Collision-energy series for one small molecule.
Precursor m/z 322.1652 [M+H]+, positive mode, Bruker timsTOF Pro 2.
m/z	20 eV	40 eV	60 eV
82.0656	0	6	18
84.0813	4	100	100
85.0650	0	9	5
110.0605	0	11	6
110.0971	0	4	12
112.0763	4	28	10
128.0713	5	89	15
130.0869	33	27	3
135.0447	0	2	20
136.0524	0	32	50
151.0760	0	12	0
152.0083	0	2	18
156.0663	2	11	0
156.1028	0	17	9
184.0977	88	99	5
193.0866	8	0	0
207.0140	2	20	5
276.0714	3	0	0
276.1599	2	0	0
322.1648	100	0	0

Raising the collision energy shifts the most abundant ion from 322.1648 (C17H24NO5+) to 84.0813 (C5H10N+).
- List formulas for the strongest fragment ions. 184.0977 C9H14NO3+; 156.1028 C8H14NO2+; 156.0663 C7H10NO3+; 151.0760 C9H11O2+; 136.0524 C8H8O2+; 135.0447 C8H7O2+; 130.0869 C6H12NO2+; 128.0713 C6H10NO2+
- Which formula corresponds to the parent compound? C17H23NO5
- Tentative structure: COc1cc(C)ccc1OCCC(=O)N1CCC(C)(C(=O)O)C1
